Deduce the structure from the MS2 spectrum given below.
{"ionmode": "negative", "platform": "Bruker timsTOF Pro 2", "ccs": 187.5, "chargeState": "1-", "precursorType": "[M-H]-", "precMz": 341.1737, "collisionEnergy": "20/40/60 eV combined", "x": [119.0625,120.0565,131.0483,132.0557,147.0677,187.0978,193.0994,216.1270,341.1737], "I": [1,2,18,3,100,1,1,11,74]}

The [M-H]- assignment implies a neutral mass of 341.1737 + 1.0073 = 342.1810 Da.
Candidates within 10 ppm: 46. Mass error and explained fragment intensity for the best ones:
C17H22N6O2 +1.6 ppm, 100%
C12H23ClN10 +4.1 ppm, 100%
C16H26N2O6 +5.5 ppm, 100%
Both C17H22N6O2 and C12H23ClN10 account for the product ions equally. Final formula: C17H22N6O2 (+1.6 ppm, RDBE 10).
With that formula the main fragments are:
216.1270 C11H14N5-, loss of C6H7NO2
147.0677 C7H7N4-, loss of C10H14N2O2
132.0557 C7H6N3-, loss of C10H15N3O2
Interpreted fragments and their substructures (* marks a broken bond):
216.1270 *N1CCC(Nc2ccc3nc(C)cn3n2)C1
147.0677 *Nc1ccc2nc(C)cn2n1
132.0557 *c1ccc2nc(C)cn2n1
Final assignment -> 6-[3-({2-methylimidazo[1,2-b]pyridazin-6-yl}amino)pyrrolidine-1-carbonyl]piperidin-2-one, C17H22N6O2, Cc1cn2nc(NC3CCN(C(=O)C4CCCC(=O)N4)C3)ccc2n1
A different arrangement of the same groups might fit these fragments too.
